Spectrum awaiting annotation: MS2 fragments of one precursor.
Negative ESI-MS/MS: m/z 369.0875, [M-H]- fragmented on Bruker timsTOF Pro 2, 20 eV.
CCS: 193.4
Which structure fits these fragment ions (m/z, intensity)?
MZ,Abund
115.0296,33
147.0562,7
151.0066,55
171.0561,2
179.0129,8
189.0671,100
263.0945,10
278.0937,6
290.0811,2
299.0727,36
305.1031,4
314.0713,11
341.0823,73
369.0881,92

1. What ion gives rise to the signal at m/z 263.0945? C15H11N4O-
2. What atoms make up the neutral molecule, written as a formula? C17H15ClN6O2
3. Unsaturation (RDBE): 13
4. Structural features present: amide; benzene ring; aryl chloride
5. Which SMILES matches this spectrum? CC(=O)Nc1cc(NC(=O)c2ccc(-n3cnnn3)cc2Cl)ccc1C
